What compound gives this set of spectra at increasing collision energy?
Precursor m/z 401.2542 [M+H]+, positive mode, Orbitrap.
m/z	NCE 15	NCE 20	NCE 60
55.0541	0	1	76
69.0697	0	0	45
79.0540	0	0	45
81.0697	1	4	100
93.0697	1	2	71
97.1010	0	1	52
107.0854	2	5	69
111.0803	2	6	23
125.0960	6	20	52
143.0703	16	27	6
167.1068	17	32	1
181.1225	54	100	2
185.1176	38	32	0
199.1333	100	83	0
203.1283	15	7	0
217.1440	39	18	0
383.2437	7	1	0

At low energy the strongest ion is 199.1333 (C11H19O3+), but at high energy 81.0697 (C6H9+) outgrows it.
{"fragments": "217.1440 C11H21O4+, 203.1283 C10H19O4+, 199.1333 C11H19O3+, 185.1176 C10H17O3+, 181.1225 C11H17O2+, 167.1068 C10H15O2+, 143.0703 C7H11O3+, 125.0960 C8H13O+", "formula": "C21H36O7", "class": "Carboxylic acids and derivatives / Dicarboxylic acids and derivatives", "np_class": "Polyketides / Polyethers / Macrotetrolides", "smiles": "CCC(O)CC1CCC(C(C)C(=O)OC(C)CC2CCC(C(C)C(=O)O)O2)O1", "name": "Bonactin", "main_family": "Streptomycetaceae"}
